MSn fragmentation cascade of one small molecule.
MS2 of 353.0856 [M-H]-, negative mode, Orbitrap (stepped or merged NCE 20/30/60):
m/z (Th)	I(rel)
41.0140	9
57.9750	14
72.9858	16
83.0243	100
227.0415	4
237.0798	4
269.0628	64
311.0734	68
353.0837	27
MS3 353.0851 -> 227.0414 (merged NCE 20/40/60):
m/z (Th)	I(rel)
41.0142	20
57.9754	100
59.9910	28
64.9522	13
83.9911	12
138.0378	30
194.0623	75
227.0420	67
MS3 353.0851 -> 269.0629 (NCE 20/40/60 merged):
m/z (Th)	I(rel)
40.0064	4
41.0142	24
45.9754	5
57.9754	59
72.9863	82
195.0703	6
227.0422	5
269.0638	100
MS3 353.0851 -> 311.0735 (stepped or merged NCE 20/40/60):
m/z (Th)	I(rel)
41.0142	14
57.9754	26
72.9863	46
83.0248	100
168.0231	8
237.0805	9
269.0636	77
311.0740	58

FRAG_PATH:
C13H17N6O2S2- -(C2H2O)-> C11H15N6OS2-
Formula	C13H18N6O2S2
Smiles	CC(=O)Nc1nnc(CCCCCc2nnc(NC(C)=O)s2)s1
